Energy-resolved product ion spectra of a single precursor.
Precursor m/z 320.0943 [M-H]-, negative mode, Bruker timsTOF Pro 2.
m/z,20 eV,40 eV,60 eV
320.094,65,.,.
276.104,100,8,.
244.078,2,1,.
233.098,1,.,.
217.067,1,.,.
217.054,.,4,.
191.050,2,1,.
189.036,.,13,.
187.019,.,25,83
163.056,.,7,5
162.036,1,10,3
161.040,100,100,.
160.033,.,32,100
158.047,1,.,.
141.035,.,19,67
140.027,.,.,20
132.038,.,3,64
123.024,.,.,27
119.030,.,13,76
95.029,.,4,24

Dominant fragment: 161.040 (C10H6FO-) at low energy, 160.033 (C10H5FO-) at high energy.
1. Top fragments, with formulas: 276.104 C15H15FNO3-, 189.036 C11H6FO2-, 161.040 C10H6FO-, 160.033 C10H5FO-, 141.035 C10H5O-, 132.038 C9H5F-, 123.024 C10H3-, 95.029 C6H4F-
2. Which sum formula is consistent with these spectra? C16H16FNO5
3. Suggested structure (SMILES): O(C)CCC(NC(=O)c1ccc(-c2ccc(F)cc2)o1)C(=O)O
4. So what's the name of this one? 2-{[5-(4-fluorophenyl)furan-2-yl]formamido}-4-methoxybutanoic acid
